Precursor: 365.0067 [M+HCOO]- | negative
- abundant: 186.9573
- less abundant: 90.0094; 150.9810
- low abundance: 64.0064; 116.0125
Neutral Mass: 320.0079
Formula: C10H10Cl2N4O4
Fragments: 150.9810 C5ClN4-
Smiles: OC1C(O)C(CO)OC1n1cnc2c(Cl)nc(Cl)nc21
Name: 2,6-Dichloropurine riboside
Instrument: Orbitrap ID-X, MSn scans merged into one pseudo-MS2
Collision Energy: merged NCE 15/20/40/60
